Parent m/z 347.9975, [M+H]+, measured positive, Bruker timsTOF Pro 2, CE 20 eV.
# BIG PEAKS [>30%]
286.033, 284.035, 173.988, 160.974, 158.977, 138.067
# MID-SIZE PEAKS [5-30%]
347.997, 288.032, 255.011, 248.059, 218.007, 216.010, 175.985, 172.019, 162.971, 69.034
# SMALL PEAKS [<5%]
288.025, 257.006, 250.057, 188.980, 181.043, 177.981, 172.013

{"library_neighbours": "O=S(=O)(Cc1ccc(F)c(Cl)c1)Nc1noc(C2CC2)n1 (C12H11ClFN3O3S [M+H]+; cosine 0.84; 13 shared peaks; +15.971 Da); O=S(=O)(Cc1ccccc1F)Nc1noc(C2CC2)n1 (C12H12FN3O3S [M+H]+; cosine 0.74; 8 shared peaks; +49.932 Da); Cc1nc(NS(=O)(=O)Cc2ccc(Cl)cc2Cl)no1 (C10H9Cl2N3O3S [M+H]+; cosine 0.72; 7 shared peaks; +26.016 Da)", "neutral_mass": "346.9898", "candidate_formulas": "C12H11Cl2N3O3S (+1.2 ppm), C13H8F3NO3S2 (+1.3 ppm), C15H7Cl2F4N (+3.0 ppm), C8H11Cl2N3O8 (-6.0 ppm), C15H3F2NO7 (+7.1 ppm); 108 CHNOPSFCl formulas within 10 ppm", "formula": "C12H11Cl2N3O3S", "precursor_ion": "C12H12Cl2N3O3S+", "fragments": "158.977 C7H5Cl2+", "smiles": "O=S(=O)(Cc1ccc(Cl)c(Cl)c1)Nc1noc(C2CC2)n1"}
